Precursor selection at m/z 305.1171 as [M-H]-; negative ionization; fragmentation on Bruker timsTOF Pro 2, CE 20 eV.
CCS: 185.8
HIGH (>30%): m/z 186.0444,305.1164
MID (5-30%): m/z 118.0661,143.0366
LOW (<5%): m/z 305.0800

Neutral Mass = 306.1247
Candidate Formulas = C15H19ClN4O (-1.2 ppm), C12H19F5O3 (-3.5 ppm), C16H14N6O (+4.8 ppm); 42 CHNOPSFCl formulas within 10 ppm
Formula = C15H19ClN4O
Fragments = 186.0444 C7H9ClN3O-, 118.0661 C8H8N-
Smiles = Cc1nn(CC(=O)N2CCCC2c2ccc[nH]2)c(C)c1Cl
